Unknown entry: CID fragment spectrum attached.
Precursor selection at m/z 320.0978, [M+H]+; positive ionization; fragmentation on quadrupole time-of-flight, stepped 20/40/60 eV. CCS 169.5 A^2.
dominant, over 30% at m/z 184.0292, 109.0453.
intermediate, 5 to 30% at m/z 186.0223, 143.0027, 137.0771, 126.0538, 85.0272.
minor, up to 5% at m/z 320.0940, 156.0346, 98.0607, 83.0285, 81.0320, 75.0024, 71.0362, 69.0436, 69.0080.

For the [M+H]+ case the neutral comes to 320.0978 - 1.0073 = 319.0905 Da.
Elemental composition C14H14FN5OS (+0.7 ppm, RDBE 10), picked from 56 formulas within 10 ppm.
Going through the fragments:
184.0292 C5H6N5OS+, loss of C9H9F
137.0771 C9H10F+, loss of C5H5N5OS
109.0453 C7H6F+, loss of C7H9N5OS; fluorobenzyl
Here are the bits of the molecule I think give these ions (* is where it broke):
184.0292 *Sc1nnc2nc(O)c(C)nn12
137.0771 *C(CC)c1ccc(F)cc1
109.0453 *C(*)c1ccc(F)cc1
Pretty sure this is 3-{[1-(4-fluorophenyl)propyl]sulfanyl}-6-methyl-[1,2,4]triazolo[4,3-b][1,2,4]triazin-7-ol, C14H14FN5OS, SMILES CCC(Sc1nnc2nc(O)c(C)nn12)c1ccc(F)cc1.
